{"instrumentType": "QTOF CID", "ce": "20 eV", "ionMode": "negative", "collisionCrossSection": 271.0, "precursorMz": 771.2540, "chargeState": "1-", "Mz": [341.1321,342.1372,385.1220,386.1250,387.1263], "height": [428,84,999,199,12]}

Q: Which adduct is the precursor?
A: [2M-H]-
Q: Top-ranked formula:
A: C20H22N2O4S
